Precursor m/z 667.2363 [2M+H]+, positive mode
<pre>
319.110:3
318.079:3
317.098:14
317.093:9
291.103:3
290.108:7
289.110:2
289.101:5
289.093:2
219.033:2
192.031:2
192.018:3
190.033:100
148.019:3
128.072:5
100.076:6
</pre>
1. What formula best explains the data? C16H19N3O3S
2. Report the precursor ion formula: C32H39N6O6S2+
3. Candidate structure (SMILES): CC(C)(CNC(=O)C12CCC(=O)N1c1ccccc1S2)C(N)=O
4. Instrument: Bruker timsTOF Pro 2
5. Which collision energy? 60 eV
6. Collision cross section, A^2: 232.4
